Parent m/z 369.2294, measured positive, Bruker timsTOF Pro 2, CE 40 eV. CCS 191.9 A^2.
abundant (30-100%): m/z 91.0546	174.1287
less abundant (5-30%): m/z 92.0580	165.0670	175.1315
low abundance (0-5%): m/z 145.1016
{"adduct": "[M+H]+", "neutral_mass": "368.2212", "fragments": "174.1287 C12H16N+, 165.0670 C8H9N2O2+, 91.0546 C7H7+", "formula": "C21H28N4O2", "rdbe": "10", "smiles": "Cc1c(C(=O)N(C)C2CCN(Cc3ccccc3)CC2)nn2c1OCCC2"}
